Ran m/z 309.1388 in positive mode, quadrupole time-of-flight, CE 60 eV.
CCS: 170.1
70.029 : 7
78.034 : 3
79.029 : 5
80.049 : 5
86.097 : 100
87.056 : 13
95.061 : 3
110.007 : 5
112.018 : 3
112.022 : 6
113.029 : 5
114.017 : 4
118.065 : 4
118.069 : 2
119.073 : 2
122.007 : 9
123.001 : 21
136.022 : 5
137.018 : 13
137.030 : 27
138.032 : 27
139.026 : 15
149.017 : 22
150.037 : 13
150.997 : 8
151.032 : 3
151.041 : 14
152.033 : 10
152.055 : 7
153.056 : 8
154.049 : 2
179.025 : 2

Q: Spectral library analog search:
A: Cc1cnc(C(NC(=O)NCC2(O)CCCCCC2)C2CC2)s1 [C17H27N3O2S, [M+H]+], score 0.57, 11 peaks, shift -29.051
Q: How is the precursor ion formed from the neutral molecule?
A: [M+H]+
Q: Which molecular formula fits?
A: C14H20N4O2S
Q: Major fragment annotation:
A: 150.997 C6H3N2OS+; 149.017 C7H5N2S+; 137.030 C7H7NS+; 137.018 C6H5N2S+; 123.001 C5H3N2S+; 122.007 C6H4NS+; 87.056 C3H7N2O+; 86.097 C5H12N+
Q: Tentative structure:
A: CC(C)CN(CCC(=O)Nc1sccc1C#N)CC(N)=O
